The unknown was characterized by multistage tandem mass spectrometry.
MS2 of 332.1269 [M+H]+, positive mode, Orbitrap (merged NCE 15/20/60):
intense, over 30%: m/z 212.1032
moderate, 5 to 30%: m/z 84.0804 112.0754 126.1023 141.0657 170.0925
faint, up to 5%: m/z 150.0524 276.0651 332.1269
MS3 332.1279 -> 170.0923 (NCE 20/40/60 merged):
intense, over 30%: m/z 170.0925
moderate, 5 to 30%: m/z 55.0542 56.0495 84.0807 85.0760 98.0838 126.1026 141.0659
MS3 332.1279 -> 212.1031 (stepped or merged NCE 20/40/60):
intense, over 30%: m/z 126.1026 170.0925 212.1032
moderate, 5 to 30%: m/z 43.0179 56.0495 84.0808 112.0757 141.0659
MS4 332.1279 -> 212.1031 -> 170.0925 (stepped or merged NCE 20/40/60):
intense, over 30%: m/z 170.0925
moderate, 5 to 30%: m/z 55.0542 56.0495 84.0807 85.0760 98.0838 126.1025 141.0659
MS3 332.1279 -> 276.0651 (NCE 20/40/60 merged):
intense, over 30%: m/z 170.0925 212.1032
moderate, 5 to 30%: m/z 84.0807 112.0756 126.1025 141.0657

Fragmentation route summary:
C13H22N3O5S+ -(C6H10O3S)-> C7H12N3O2+
C13H22N3O5S+ -(C4H8O2S)-> C9H14N3O3+ -(C2H2O)-> C7H12N3O2+
C13H22N3O5S+ -(C4H8)-> C9H14N3O5S+
{"formula": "C13H21N3O5S", "smiles": "CC(C)(C)S(=O)(=O)CC(=O)N1CCCC(c2n[nH]c(=O)o2)C1"}
